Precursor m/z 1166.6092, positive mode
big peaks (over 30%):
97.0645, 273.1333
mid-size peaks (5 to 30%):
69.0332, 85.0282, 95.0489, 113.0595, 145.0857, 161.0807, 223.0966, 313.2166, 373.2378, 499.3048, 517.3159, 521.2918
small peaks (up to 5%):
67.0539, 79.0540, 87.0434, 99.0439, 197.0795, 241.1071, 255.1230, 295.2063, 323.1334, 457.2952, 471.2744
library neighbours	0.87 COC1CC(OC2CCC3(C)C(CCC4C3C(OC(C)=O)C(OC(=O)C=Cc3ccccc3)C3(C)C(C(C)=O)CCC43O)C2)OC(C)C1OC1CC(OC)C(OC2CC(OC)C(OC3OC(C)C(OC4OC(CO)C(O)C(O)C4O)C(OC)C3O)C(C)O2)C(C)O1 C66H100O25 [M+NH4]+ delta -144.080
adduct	[M+NH4]+
neutral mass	1148.5767
formula	C59H88O22
class	Steroids and steroid derivatives / Steroidal glycosides
smiles	COC1CC(OC2CCC3(C)C(=CCC4C3C(OC(C)=O)C(OC(=O)C=Cc3ccccc3)C3(C)C(C(C)O)CCC43O)C2)OC(C)C1OC1CC(OC)C(OC2OC(C)C(OC3OC(CO)C(O)C(O)C3O)C(OC)C2O)C(C)O1
instrument	Orbitrap ID-X
collision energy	stepped or merged NCE 15/20/60
